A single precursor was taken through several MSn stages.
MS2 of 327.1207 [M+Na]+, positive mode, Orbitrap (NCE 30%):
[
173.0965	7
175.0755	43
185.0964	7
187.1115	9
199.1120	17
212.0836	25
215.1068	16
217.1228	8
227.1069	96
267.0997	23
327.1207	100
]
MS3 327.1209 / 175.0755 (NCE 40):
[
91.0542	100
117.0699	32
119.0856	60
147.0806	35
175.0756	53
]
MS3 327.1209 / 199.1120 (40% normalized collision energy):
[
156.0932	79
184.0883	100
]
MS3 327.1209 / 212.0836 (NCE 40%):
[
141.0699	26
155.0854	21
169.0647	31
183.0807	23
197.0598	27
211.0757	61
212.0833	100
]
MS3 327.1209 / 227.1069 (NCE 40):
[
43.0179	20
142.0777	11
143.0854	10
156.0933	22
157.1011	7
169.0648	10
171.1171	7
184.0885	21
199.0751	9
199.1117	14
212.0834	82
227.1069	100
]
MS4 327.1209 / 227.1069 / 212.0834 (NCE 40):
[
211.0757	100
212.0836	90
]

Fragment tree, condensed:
C17H20NaO5+, minus C6H9NaO3 gives C11H11O2+
C17H20NaO5+, minus C3H5NaO4 gives C14H15O+
C17H20NaO5+, minus C3H8NaO3 gives C14H12O2+
C17H20NaO5+, minus C2H5NaO3 gives C15H15O2+, minus CH3 gives C14H12O2+
- Chemical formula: C17H20O5
- What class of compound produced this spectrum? Organoheterocyclic compounds > Naphthofurans
- Best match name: 1,10-Epoxydecompositin
- Annotated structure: CC(=O)OC1c2c(C)coc2C(=O)C23OC2CCC(C)C13C
